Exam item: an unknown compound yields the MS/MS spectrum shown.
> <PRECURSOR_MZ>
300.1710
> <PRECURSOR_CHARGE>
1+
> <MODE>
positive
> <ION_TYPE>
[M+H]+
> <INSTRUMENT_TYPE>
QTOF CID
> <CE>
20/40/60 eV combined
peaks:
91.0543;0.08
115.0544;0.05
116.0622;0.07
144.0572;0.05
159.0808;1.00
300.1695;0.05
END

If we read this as [M+H]+, the neutral should be 300.1710 - 1.0073 = 299.1637 Da.
Note: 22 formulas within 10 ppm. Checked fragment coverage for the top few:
C10H21N9S -1.1 ppm, 96%
C17H21N3O2 +1.2 ppm, 100%
C12H22ClN7 +4.0 ppm, 96%
C10H18FN9O +6.3 ppm, 100%
C15H20F3N3 +9.3 ppm, 96%
Coverage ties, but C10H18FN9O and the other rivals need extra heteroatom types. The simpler C17H21N3O2 is right (+1.2 ppm; RDBE 9).
Assign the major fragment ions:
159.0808 C11H11O+, loss of C6H11N3O
116.0622 C9H8+, loss of C8H14N3O2
115.0544 C9H7+, loss of C8H15N3O2
Each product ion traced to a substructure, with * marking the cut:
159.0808 *Cc1cc2cc(C)c(C)cc2o1
The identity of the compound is Cc1cc2cc(CN3CC(N4CCNC4=O)C3)oc2cc1C, formula C17H21N3O2.
Be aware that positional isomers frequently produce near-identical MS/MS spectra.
